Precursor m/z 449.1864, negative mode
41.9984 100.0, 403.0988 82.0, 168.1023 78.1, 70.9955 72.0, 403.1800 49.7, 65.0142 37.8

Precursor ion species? [M+HCOO]-. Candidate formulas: C20H28N4O3S (0.0 ppm), C12H32N6O5S2 (+1.6 ppm), C15H35Cl2N4O2P (+1.8 ppm), C18H35Cl2FO4 (-3.6 ppm); 57 CHNOPSFCl formulas within 5 ppm. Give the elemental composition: C20H28N4O3S. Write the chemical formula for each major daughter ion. 403.1800 C20H27N4O3S-; 168.1023 C9H14NO2-; 41.9984 CNO-. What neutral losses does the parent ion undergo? CH2O2 (formic acid from the adduct) to 403.1800. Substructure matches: amide; alcohol; thiazole. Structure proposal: Cc1nc(-c2c(C)c(C)nn(C)c2=O)sc1C(=O)NCC(O)C1CCCCC1. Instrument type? Orbitrap ID-X, MSn scans merged into one pseudo-MS2. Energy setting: NCE 20/30/40/60 merged.
